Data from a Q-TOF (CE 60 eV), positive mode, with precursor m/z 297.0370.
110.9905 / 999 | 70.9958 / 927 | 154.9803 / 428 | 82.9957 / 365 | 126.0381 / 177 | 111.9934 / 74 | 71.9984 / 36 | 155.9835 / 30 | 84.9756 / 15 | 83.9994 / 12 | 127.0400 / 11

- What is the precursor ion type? [M+H]+
- Candidate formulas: C12H9F5OS (+1.0 ppm), C12H12N2O3S2 (+2.7 ppm), C12H4F4N4O (-8.1 ppm); 73 CHNOPSFCl formulas within 10 ppm
- Proposed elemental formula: C12H12N2O3S2
- SMILES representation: c1(C(=O)NCc2csc(CC)n2)ccc(C(=O)O)s1
